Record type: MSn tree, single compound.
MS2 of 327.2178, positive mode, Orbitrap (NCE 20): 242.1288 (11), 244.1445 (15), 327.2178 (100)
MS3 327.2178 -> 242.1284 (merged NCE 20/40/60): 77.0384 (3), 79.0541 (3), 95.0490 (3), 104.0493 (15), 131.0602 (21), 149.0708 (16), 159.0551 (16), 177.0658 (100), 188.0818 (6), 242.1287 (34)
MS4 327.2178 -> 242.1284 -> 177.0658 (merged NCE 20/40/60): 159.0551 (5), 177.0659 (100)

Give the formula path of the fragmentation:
C19H27N4O+ -(C5H11N)-> C14H16N3O+
Adduct	[M+H]+
Formula	C19H26N4O
Smiles	Cc1ccn2cc(C(=O)N3CCC(N4CCCCC4)CC3)nc2c1
